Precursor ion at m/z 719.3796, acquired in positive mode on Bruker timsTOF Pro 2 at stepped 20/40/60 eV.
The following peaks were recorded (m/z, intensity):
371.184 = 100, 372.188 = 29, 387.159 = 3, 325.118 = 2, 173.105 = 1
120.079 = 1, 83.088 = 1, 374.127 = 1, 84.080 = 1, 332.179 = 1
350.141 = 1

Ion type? [2M+Na]+
Neutral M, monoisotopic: 348.1950
What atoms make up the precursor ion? C42H48N8NaO2+
What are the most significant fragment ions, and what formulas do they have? 371.184 C21H24N4NaO+
How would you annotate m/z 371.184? C21H24N4NaO+
Elemental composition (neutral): C21H24N4O
Calculate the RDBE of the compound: 12
SMILES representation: CN(CC1CCN(C)C1c1cccnc1)C(=O)c1cc2ccccc2[nH]1
